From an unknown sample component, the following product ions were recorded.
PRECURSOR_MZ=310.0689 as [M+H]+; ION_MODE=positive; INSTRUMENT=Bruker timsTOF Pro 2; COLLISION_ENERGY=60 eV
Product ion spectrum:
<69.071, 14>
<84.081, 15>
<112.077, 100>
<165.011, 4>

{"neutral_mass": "309.0606", "precursor_ion": "C13H16N3O2S2+", "fragments": "112.077 C6H10NO+, 84.081 C5H10N+, 69.071 C5H9+", "formula": "C13H15N3O2S2", "smiles": "Cn1c(SCCC2CCNC2=O)nc2ccsc2c1=O", "name": "3-[2-({3-methyl-4-oxo-3H,4H-thieno[3,2-d]pyrimidin-2-yl}sulfanyl)ethyl]pyrrolidin-2-one"}
